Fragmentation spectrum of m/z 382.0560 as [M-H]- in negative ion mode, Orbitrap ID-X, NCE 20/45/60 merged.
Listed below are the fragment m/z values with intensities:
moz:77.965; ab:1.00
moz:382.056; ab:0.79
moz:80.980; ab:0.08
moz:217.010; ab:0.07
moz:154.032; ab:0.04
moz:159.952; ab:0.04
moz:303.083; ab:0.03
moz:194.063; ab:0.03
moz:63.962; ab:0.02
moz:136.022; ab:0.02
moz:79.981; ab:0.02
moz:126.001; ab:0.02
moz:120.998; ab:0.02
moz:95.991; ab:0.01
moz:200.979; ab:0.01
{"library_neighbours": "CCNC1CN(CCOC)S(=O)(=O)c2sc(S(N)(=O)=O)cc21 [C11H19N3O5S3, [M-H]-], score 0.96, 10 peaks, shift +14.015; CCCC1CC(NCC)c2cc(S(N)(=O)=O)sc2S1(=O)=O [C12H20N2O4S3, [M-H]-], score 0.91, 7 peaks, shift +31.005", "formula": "C12H21N3O5S3", "class": "Thienothiazines", "smiles": "CCNC1CN(CCCOC)S(=O)(=O)c2sc(S(N)(=O)=O)cc21", "name": "Brinzolamide"}
